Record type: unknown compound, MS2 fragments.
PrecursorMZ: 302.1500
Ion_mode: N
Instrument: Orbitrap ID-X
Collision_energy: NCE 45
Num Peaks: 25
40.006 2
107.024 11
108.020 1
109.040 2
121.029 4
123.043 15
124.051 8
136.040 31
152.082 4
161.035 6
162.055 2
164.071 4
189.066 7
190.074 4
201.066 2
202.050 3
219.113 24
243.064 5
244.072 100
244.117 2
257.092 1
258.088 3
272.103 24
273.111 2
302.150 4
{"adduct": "[M-H]-", "fragments": "272.103 C14H14N3O3-, 244.072 C12H10N3O3-, 243.064 C12H9N3O3-, 164.071 C9H10NO2-, 124.051 C5H6N3O-, 123.043 C5H5N3O-, 107.024 C5H3N2O-", "formula": "C16H21N3O3", "smiles": "n1c(NCc2ccc(OCC)c(OCC)c2)[nH]c(C)cc1=O"}
